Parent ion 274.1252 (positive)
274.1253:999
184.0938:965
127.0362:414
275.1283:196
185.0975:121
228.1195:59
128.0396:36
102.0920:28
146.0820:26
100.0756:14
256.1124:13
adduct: [M+H]+
formula: C13H17F2NO3
fragments: 228.1195 C12H16F2NO+; 184.0938 C10H12F2N+; 127.0362 C7H5F2+
groups: carboxylic acid, alcohol, tertiary amine, benzene ring, aryl fluoride
smiles: CCN(Cc1c(F)cccc1F)CC(C)(O)C(=O)O
instrument: Bruker timsTOF Pro 2
collision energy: 20 eV
ccs: 152.3
